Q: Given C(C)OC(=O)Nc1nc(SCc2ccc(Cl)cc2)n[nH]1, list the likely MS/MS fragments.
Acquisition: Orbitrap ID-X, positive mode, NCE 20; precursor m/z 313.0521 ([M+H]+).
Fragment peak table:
# m/z (Th) | intensity | annotation
125.015 | 999 | C7H6Cl+
153.047 | 64 | 
205.054 | 49 | C9H9N4S+
233.086 | 53 | C11H13N4S+
241.031 | 317 | C9H10ClN4S+
269.063 | 31 | C11H14ClN4S+
313.052 | 86 | C12H14ClN4O2S+
